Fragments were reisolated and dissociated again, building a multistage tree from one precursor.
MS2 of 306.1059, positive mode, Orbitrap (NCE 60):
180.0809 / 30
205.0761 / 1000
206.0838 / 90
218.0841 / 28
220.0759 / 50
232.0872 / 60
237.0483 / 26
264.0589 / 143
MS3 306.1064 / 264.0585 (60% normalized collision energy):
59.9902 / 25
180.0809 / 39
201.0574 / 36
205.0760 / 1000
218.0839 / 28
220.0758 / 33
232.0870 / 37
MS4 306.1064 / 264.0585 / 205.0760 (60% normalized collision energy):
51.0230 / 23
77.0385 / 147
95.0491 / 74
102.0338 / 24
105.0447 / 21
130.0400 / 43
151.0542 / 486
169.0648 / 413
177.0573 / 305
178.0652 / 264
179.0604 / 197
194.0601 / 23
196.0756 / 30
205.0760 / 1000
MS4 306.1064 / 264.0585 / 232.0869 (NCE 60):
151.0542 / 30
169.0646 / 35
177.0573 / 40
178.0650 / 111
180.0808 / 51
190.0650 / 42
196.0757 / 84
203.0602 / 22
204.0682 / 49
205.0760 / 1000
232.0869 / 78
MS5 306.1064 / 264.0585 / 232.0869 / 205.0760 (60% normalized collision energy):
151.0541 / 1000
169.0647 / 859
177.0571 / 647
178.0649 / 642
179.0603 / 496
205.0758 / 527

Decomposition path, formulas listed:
C18H16N3S+, minus C3H6 gives C15H10N3S+, minus CHNS gives C14H9N2+
C18H16N3S+, minus C3H6 gives C15H10N3S+, minus S gives C15H10N3+, minus CHN gives C14H9N2+
Adduct	[M+H]+
Formula	C18H15N3S
Smiles	c1cccc2c3ccccc3c3nc(SCCC)nnc3c12
Name	3-(propylthio)phenanthro[9,10-e][1,2,4]triazine
